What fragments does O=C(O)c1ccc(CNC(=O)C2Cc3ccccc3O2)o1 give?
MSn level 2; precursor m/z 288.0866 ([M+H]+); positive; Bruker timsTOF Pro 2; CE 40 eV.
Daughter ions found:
125.0238:100 79.0184:30 97.0289:27 119.0496:24 91.0547:24 122.0243:9 109.0289:6 96.0447:3 81.0339:3 94.0296:3 197.0603:3 145.0282:2 69.0339:2 103.0544:2
